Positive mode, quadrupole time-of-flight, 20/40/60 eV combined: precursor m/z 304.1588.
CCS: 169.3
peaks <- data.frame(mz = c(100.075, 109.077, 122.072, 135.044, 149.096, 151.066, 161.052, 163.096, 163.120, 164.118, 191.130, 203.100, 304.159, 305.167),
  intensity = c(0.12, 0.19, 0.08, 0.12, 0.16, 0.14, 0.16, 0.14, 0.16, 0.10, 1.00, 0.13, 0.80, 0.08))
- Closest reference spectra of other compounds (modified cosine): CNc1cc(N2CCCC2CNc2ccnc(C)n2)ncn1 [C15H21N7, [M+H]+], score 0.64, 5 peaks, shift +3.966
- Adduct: [M+H]+
- Possible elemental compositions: C15H21N5S (-0.8 ppm), C14H25NO4S (+3.6 ppm), C7H20ClF2N9 (+5.6 ppm), C11H23F2NO6 (+7.2 ppm); 19 CHNOPSFCl formulas within 10 ppm
- Best-fit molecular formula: C15H21N5S
- Best-matching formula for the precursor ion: C15H22N5S+
- Identify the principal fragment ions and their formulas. 191.130 C10H15N4+; 164.118 C9H14N3+; 163.096 C8H11N4+; 149.096 C8H11N3+; 109.077 C6H9N2+
- Propose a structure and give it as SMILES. CNc1cc(N2CCCC2CNCc2ccsc2)ncn1
